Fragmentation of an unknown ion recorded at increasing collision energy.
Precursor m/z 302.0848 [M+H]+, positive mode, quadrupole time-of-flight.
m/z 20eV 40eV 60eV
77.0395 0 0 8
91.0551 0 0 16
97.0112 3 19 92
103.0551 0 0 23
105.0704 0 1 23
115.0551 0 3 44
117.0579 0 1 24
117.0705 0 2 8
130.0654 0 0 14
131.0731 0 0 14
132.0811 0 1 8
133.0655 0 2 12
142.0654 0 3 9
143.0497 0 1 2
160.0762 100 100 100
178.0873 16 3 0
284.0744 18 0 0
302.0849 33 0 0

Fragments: 284.0744 C16H14NO2S+, 178.0873 C10H12NO2+, 160.0762 C10H10NO+, 133.0655 C9H9O+, 131.0731 C9H9N+, 130.0654 C9H8N+, 117.0579 C8H7N+, 115.0551 C9H7+
Formula: C16H15NO3S
Smiles: c1ccc(C(=O)O)c2c1CCN(C(=O)Cc1ccsc1)C2
